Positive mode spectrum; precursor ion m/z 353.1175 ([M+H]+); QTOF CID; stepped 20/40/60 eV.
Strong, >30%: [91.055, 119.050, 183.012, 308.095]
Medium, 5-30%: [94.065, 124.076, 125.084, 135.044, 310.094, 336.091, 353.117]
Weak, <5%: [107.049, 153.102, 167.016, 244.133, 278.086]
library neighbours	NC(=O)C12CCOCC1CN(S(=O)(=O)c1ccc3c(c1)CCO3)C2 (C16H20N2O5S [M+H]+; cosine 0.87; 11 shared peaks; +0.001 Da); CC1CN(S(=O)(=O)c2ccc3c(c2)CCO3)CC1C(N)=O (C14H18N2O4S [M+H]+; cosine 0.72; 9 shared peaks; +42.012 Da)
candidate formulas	C13H22Cl2F4N2 (+1.7 ppm), C16H20N2O5S (+2.6 ppm), C17H21O6P (+7.5 ppm), C11H24ClF2N2O4P (-8.0 ppm); 101 CHNOPSFCl formulas within 10 ppm
formula	C16H20N2O5S
fragments	308.095 C15H18NO4S+; 183.012 C8H7O3S+; 135.044 C8H7O2+; 125.084 C7H11NO+; 124.076 C7H10NO+; 119.050 C8H7O+; 94.065 C6H8N+; 91.055 C7H7+
groups	amide; sulfonamide; benzene ring; pyrrolidine
smiles	NC(=O)C12CCOCC1CN(S(=O)(=O)c1cccc3c1OCC3)C2
